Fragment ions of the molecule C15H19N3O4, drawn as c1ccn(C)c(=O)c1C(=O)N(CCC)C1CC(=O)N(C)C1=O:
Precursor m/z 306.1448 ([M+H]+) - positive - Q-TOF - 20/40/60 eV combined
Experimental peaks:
msms:
  136.040: 100  # C7H6NO2+
  108.045: 6  # C6H6NO+
  78.034: 6  # C5H4N+
  80.050: 4  # C5H6N+
  306.145: 2  # C15H20N3O4+
